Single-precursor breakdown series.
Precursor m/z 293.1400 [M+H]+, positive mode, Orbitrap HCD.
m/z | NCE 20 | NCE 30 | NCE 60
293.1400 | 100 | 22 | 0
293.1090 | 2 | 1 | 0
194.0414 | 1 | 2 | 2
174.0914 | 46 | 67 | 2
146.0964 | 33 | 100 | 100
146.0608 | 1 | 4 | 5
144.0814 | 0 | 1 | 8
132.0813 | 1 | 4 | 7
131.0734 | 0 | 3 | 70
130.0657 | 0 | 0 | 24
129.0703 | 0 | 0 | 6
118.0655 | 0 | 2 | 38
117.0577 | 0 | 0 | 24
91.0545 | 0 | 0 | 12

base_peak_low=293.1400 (C17H17N4O+); base_peak_high=146.0964 (C10H12N+)
Q: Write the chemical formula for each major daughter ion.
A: 174.0914 C11H12NO+, 146.0964 C10H12N+, 131.0734 C9H9N+, 130.0657 C9H8N+, 118.0655 C8H8N+, 117.0577 C8H7N+, 91.0545 C7H7+
Q: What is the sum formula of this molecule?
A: C17H16N4O
Q: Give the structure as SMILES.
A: CC1Cc2ccccc2N1C(=O)Cn1nnc2ccccc21
Q: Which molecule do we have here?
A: 2-(1H-benzotriazol-1-yl)-1-(2-methyl-2,3-dihydro-1H-indol-1-yl)ethanone
